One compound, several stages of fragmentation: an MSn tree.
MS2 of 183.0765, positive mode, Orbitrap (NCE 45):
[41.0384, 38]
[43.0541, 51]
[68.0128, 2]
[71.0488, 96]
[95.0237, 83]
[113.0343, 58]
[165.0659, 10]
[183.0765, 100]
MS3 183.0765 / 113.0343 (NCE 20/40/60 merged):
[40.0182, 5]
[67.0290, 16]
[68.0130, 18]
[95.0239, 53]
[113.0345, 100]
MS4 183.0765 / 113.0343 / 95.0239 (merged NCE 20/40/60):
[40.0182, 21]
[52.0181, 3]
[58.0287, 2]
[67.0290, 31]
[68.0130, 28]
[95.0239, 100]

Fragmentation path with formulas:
C8H11N2O3+, minus C4H6O gives C4H5N2O2+, minus H2O gives C4H3N2O+
1. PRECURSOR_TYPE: [M+H]+
2. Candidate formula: C8H10N2O3
3. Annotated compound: 1-(Oxolan-3-yl)-1H-imidazole-4-carboxylic acid
4. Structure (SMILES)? O=C(O)c1cn(C2CCOC2)cn1
